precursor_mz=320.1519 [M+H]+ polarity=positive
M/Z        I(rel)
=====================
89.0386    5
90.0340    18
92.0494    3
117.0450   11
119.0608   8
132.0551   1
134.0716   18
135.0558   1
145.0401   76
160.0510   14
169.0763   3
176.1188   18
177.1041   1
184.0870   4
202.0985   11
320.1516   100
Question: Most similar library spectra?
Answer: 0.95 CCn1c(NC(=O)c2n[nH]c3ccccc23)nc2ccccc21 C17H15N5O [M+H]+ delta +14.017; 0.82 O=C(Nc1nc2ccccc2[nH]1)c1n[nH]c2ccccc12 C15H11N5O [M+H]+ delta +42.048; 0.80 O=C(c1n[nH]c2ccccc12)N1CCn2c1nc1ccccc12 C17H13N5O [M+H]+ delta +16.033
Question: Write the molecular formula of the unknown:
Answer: C18H17N5O
Question: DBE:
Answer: 13
Question: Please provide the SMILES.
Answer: CCCn1c(NC(=O)c2n[nH]c3ccccc23)nc2ccccc21
Question: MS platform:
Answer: Bruker timsTOF Pro 2
Question: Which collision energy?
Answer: stepped 20/40/60 eV
Question: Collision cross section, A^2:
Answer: 175.7
